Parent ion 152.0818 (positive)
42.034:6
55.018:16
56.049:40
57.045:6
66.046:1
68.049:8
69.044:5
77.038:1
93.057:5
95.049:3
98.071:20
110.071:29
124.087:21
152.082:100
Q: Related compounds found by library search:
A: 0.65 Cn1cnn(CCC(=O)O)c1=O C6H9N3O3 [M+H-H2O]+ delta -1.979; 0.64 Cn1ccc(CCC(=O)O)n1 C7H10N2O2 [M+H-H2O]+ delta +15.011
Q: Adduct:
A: [M+H-H2O]+
Q: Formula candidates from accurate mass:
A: C7H11N3O2 (-0.2 ppm)
Q: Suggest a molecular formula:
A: C7H11N3O2
Q: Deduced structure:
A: Cc1nnc(CCC(=O)O)n1C
Q: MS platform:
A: Orbitrap ID-X, MSn scans merged into one pseudo-MS2
Q: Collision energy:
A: merged NCE 20/40/45/60
